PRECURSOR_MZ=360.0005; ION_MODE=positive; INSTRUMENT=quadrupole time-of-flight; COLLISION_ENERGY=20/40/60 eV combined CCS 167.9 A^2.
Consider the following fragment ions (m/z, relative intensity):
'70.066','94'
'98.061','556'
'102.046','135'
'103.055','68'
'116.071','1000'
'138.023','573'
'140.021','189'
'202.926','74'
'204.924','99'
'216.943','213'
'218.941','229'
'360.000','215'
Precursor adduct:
[M+H]+
Formula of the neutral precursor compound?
C14H15BrClNO3
Elucidated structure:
O=C(O)C1CCN(C(=O)CCc2cc(Cl)ccc2Br)C1
